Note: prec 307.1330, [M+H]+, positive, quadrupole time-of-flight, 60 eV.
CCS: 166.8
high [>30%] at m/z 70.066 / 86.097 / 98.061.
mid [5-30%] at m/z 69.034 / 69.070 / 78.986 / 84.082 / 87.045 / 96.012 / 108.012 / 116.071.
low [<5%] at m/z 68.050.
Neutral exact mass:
306.1249
Assign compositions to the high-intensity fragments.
108.012 C2H6NO2S+, 98.061 C5H8NO+, 86.097 C5H12N+, 78.986 CH3O2S+, 70.066 C4H8N+
Loss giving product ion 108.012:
C10H17NO3
Anything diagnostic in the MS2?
86.097 = leucine/isoleucine immonium, 70.066 = pyrrolinium (proline/pyrrolidine immonium)
What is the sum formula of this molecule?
C12H22N2O5S
Q: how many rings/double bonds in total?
3
Molecular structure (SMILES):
CCC(C)C(NS(C)(=O)=O)C(=O)N1CCC(C(=O)O)C1
